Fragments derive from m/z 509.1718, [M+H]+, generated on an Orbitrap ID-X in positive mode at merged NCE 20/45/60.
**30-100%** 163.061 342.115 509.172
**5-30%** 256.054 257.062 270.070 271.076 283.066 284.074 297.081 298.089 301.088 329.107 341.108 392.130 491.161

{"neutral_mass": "508.1641", "neutral_losses": "H2O (water) to 491.161", "formula": "C23H24N8O4S", "rdbe": "16", "smiles": "COc1ccc(-c2nc(N3CCOCC3)c3sc(CN(C)c4ncc(C(=O)NO)cn4)cc3n2)cn1"}
